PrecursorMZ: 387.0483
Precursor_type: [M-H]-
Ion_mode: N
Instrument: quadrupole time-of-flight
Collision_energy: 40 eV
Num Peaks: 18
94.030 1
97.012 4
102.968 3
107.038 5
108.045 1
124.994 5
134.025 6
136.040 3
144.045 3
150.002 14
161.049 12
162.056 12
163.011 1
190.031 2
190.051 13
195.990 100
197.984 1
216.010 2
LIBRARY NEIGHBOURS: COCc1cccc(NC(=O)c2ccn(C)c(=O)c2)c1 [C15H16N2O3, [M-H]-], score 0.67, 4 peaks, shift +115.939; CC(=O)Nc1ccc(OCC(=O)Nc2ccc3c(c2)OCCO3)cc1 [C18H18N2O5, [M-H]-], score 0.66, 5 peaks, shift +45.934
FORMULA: C18H16N2O4S2
SMILES: O=C(CCSCc1csc(-c2ccco2)n1)Nc1ccc2c(c1)OCO2
NAME: N-(1,3-dioxaindan-5-yl)-3-({[2-(furan-2-yl)-1,3-thiazol-4-yl]methyl}sulfanyl)propanamide
